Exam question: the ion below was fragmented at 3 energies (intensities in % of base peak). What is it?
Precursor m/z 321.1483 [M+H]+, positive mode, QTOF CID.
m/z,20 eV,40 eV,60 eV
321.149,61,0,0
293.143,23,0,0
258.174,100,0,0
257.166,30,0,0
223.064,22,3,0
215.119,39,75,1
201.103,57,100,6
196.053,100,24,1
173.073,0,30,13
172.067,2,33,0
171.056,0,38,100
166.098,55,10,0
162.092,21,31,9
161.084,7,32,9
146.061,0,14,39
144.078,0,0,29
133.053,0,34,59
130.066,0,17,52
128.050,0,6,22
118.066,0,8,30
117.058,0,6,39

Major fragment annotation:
146.061 C9H8NO+; 130.066 C9H8N+; 128.050 C9H6N+; 118.066 C8H8N+; 117.058 C8H7N+
Elemental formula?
C16H21ClN4O
Canonical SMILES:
CCN(C(=O)c1cn(CCC(C)C)nn1)c1ccccc1Cl
